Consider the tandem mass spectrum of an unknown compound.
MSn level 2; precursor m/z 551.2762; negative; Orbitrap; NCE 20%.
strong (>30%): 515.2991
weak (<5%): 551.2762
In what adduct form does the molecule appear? [M+Cl]-
neutral_monoisotopic_mass: 516.3087
What's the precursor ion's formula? C30H44ClO7-
What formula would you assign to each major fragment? 515.2991 C30H43O7-
What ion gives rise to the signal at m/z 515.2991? C30H43O7-
Precursor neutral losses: ClH (hydrogen chloride) to 515.2991
Molecular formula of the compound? C30H44O7
How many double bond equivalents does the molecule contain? 9
What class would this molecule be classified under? Prenol lipids / Triterpenoids
Natural-product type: Terpenoids > Triterpenoids > Lanostane, Tirucallane and Euphane triterpenoids
Annotated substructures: carboxylic acid, ketone, alcohol, steroid-type tetracycle
Candidate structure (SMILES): CC(CC(=O)CC(C)C1CC(O)C2(C)C3=C(C(=O)CC12C)C1(C)CCC(=O)C(C)(C)C1CC3O)C(=O)O
Compound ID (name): Ganoderic acid A
